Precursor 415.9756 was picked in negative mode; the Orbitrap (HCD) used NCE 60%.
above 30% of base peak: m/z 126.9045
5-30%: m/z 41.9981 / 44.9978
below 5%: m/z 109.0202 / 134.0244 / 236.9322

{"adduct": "[M+HCOO]-", "formula": "C9H11FIN3O4", "fragments": "236.9322 C5H3FIN2-; 126.9045 I-; 41.9981 CNO-", "diagnostic_ions": "126.9045 = iodide, 41.9981 = cyanate", "rdbe": "5", "class": "Pyrimidine 2-deoxyribonucleosides", "groups": "alcohol; pyrimidine", "smiles": "Nc1nc(=O)n(C2OC(CO)C(O)C2F)cc1I", "name": "Fiacitabine"}
